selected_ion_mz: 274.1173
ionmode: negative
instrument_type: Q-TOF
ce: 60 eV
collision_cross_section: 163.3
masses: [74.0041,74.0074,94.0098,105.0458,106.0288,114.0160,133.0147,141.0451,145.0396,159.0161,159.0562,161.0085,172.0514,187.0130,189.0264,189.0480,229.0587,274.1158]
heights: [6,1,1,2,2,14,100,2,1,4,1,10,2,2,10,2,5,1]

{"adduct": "[M-H]-", "formula": "C12H16F3N3O", "smiles": "O=C(c1c[nH]c(C(F)(F)F)c1)N1CCC(N(C)C)C1"}
